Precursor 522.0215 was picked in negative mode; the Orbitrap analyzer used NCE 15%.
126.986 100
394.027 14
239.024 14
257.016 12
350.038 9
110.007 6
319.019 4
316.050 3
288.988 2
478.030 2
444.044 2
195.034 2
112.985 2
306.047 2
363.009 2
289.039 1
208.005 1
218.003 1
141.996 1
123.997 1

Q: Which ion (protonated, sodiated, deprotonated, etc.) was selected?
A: [M-H]-
Q: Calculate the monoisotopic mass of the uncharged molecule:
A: 523.0290
Q: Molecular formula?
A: C19H17N5O7S3
Q: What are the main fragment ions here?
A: 394.027 C14H12N5O5S2-, 126.986 C5H3O2S-, 110.007 C5H4NS-
Q: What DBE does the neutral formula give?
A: 14
Q: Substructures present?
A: carboxylic acid, amide, lactam, thioether, furan, thiazole
Q: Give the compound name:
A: Ceftiofur
Q: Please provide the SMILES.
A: CON=C(C(=O)NC1C(=O)N2C(C(=O)O)=C(CSC(=O)c3ccco3)CSC12)c1csc(N)n1
